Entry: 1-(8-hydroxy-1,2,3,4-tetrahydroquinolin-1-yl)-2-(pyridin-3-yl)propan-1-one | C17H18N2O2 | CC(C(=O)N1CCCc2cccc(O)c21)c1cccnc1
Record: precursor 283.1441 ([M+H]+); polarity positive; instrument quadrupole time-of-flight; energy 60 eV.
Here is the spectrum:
106.0660 [1000]
79.0423 [110]
78.0347 [103]
93.0578 [96]
77.0392 [94]
148.0770 [72]
134.0605 [56]
148.0401 [56]
122.0606 [54]
79.0548 [40]
103.0548 [35]
92.0499 [29]
131.0499 [24]
104.0498 [23]
94.0658 [22]
249.1045 [22]
